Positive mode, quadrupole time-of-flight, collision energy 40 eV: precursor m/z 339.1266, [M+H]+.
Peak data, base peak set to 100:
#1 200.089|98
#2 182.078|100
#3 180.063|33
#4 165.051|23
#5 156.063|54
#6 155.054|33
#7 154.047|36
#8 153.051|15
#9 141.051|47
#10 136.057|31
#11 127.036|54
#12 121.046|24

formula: C15H16F2N4O3
groups: urea, benzene ring, morpholine, aryl fluoride
name: 2-(2,4-difluorophenyl)-N-[(4-methyl-1,2,5-oxadiazol-3-yl)methyl]morpholine-4-carboxamide
smiles: Cc1nonc1CNC(=O)N1CCOC(c2ccc(F)cc2F)C1
